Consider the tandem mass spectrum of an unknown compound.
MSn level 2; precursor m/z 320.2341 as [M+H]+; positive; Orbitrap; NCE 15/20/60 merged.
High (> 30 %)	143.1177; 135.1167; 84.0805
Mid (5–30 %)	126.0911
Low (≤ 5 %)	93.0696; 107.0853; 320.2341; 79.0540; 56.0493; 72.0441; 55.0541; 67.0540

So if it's [M+H]+, the molecule itself is 320.2341 - 1.0073 = 319.2268 Da.
Against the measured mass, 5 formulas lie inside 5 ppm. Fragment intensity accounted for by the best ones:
C11H29N9S +0.5 ppm, 45%
C15H30FN3O3 -0.9 ppm, 74%
C16H34NO3P -2.5 ppm, 31%
C18H29N3O2 +2.7 ppm, 100%
Final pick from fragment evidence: C18H29N3O2, at +2.7 ppm, RDBE 6.
My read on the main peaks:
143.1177 C7H15N2O+, loss of C11H15NO
135.1167 C10H15+, loss of C8H15N3O2
126.0911 C7H12NO+, loss of C11H18N2O
93.0696 C7H9+, loss of C11H21N3O2
84.0805 C5H10N+, loss of C13H20N2O2; tetrahydropyridinium (piperidine type)
Portions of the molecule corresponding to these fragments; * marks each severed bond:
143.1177 *NC1CCN(C(C)=O)CC1
135.1167 *C12CC3CC(CC(C3)C1)C2
126.0911 *C1CCN(C(C)=O)CC1
84.0805 *C1CCN(*)CC1
All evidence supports C18H29N3O2 with the connectivity CC(=O)N1CCC(NC(=O)NC23CC4CC(CC(C4)C2)C3)CC1.
Any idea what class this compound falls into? Piperidines / N-acylpiperidines
